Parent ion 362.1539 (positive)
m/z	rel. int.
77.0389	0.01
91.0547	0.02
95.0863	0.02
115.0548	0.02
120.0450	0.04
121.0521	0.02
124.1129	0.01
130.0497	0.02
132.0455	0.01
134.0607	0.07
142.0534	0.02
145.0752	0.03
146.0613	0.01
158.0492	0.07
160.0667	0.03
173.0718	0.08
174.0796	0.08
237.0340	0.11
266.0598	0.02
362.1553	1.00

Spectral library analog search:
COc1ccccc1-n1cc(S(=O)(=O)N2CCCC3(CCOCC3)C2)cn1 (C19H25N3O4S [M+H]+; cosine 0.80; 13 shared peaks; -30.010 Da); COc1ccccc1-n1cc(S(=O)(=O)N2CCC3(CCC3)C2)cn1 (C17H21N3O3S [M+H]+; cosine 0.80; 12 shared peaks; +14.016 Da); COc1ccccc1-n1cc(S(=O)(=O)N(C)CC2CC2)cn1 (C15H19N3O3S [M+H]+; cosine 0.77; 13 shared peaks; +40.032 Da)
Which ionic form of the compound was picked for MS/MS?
[M+H]+
Which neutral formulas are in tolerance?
C16H17F2N7O (+1.0 ppm), C12H29Cl2N5OS (-1.0 ppm), C18H23N3O3S (+1.7 ppm), C12H25F2N3O5S (-4.6 ppm), C10H24FN5O6S (+9.7 ppm); 77 CHNOPSFCl formulas within 10 ppm
Predicted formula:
C18H23N3O3S
Top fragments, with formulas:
174.0796 C10H10N2O+, 173.0718 C10H9N2O+
Top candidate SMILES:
COc1ccccc1-n1cc(S(=O)(=O)N2CC3(CCCCC3)C2)cn1
Which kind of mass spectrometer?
Bruker timsTOF Pro 2
CE:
20/40/60 eV combined
Collision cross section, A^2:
193.3
